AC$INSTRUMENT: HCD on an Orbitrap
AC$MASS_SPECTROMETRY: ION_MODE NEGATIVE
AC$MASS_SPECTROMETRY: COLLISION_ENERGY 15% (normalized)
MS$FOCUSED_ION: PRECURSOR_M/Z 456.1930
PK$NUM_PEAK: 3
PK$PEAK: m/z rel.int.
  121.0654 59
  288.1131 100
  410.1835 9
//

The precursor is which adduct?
[M+HCOO]-
Mass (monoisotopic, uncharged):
411.1947
Deduce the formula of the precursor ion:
C27H26N3O4-
For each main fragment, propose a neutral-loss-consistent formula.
288.1131 C18H14N3O-; 121.0654 C8H9O-
Assignment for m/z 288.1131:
C18H14N3O-
Precursor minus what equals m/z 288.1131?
C9H12O3
Top-ranked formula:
C26H25N3O2
Rings/DBs:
16
Molecule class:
Organoheterocyclic compounds > Quinolines and derivatives > Aminoquinolines and derivatives
Which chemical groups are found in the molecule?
amide, benzene ring, pyridine
What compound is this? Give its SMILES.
CCc1ccc(OCc2ccccc2C(=O)Nc2ccc3nc(C)cc(N)c3c2)cc1
